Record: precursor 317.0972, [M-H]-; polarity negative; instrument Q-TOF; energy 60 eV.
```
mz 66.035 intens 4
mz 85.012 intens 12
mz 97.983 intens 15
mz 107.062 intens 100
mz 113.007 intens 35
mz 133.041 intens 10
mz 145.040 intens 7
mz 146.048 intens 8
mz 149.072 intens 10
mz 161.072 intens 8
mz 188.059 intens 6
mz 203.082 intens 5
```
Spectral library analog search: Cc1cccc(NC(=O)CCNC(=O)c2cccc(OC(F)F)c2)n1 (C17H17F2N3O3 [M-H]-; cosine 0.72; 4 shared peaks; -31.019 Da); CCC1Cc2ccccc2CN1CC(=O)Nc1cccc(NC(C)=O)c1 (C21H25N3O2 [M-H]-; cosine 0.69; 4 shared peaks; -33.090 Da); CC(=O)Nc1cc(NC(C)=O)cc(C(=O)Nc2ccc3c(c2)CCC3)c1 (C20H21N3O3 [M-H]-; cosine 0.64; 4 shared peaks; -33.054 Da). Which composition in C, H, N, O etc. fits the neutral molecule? C16H18N2O3S. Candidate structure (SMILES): CC(=O)Nc1cccc(NC(=O)C(C)Sc2ccoc2C)c1.
